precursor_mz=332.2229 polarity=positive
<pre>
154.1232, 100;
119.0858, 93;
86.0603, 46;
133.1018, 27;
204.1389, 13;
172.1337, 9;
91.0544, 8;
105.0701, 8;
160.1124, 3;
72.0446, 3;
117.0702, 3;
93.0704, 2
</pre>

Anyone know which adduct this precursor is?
[M+H]+
Candidate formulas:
C17H30FNO4 (-0.8 ppm), C20H29NO3 (+2.7 ppm), C18H26FN5 (-4.8 ppm), C15H30ClN5O (+5.2 ppm), C15H27F2N5O (-8.3 ppm); 12 CHNOPSFCl formulas within 10 ppm
Formula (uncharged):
C20H29NO3
Fingerprint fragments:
91.0544 = benzyl/tropylium
Structure, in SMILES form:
c1cc(CC)ccc1CCC(=O)N1CCOCC1C1CCCC1O
Instrument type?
Bruker timsTOF Pro 2
Collision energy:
40 eV
